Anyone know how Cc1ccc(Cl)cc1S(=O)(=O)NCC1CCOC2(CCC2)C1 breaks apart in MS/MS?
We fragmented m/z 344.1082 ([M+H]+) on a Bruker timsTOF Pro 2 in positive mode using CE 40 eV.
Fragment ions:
67.055 <0.17> "C5H7+" | 77.039 <0.19> "C6H5+" | 79.054 <0.28> "C6H7+" | 91.054 <0.14> "C7H7+" | 93.070 <0.40> "C7H9+" | 95.086 <0.37> "C7H11+" | 109.101 <0.11> "C8H13+" | 121.102 <0.09> "C9H13+" | 125.016 <1.00> "C7H6Cl+" | 140.107 <0.22> "C8H14NO+" | 188.978 <0.09> "C7H6ClO2S+"
Ion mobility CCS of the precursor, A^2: 170.3
